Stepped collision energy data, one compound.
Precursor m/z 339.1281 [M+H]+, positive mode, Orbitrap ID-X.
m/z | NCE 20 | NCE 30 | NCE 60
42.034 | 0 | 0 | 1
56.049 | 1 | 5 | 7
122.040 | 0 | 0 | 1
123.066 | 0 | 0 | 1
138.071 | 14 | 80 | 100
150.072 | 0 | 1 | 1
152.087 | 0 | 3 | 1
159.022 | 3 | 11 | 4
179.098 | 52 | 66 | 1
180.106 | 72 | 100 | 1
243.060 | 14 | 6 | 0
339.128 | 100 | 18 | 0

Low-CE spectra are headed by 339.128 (C15H20FN4O2S+); high-CE spectra are headed by 138.071 (C8H9FN+).
Q: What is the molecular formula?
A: C15H19FN4O2S
Q: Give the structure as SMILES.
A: Cc1nn(C)cc1S(=O)(=O)N1CCN(c2ccccc2F)CC1
